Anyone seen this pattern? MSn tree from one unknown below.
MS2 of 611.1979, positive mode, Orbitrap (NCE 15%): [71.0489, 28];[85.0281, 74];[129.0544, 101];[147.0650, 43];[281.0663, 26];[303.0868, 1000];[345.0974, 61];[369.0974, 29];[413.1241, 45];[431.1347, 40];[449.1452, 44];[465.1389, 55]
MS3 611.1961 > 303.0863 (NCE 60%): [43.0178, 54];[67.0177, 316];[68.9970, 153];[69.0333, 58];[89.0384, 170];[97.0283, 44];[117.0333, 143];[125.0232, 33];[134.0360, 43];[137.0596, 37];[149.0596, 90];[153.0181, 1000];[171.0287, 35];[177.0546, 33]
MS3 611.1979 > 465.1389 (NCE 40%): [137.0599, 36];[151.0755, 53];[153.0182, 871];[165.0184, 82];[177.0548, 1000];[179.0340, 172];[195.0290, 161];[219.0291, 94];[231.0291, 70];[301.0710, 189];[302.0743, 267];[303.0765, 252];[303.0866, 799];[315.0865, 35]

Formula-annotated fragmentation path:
C28H35O15+ -(C12H20O9)-> C16H15O6+
C28H35O15+ -(C6H10O4)-> C22H25O11+
Q: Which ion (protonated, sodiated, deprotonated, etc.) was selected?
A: [M+H]+
Q: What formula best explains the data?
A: C28H34O15
Q: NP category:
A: Shikimates and Phenylpropanoids / Flavonoids
Q: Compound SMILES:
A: COc1ccc(C2CC(=O)c3c(O)cc(OC4OC(CO)C(O)C(O)C4OC4OC(C)C(O)C(O)C4O)cc3O2)cc1O
Q: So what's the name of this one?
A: Neohesperidin
Q: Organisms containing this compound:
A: Citrus reticulata, Citrus deliciosa, among others
